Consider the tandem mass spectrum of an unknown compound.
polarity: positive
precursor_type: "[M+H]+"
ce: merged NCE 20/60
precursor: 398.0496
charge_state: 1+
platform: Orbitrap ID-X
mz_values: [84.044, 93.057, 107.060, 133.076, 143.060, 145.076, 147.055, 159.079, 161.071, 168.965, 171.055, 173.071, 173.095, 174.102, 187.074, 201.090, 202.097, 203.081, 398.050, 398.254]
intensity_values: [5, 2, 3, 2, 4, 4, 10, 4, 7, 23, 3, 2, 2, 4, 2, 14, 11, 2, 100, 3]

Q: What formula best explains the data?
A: C19H16BrN3O2
Q: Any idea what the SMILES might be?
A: c1cc(Br)ccc1CC(=O)Nc1ccc(-c2ccc(=O)n(C)n2)cc1
